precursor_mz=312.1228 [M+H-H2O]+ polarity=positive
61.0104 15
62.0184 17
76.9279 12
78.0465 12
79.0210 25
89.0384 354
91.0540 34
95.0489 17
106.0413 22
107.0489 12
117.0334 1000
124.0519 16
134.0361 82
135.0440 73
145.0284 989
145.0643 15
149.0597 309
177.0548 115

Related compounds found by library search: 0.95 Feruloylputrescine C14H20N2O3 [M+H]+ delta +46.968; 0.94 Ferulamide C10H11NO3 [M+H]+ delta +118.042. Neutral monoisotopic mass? 329.1263. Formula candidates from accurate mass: C18H19NO5 (-0.7 ppm), C9H21F2N7S2 (-2.1 ppm), C13H22F3NO3S (-3.5 ppm), C11H16F5N5O (-4.3 ppm); 25 CHNOPSFCl formulas within 5 ppm. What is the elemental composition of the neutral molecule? C18H19NO5. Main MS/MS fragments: 145.0284 C9H5O2+; 117.0334 C8H5O+; 89.0384 C7H5+. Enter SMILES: COc1cc(C=CC(=O)NCC(O)c2ccc(O)cc2)ccc1O. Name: N-Feruloyloctopamine. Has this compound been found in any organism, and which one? Solanum melongena, Caroxylon tetrandrum, Solanum tuberosum, Antidesma pentandrum and 1 more. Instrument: Orbitrap ID-X. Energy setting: 60% (normalized).
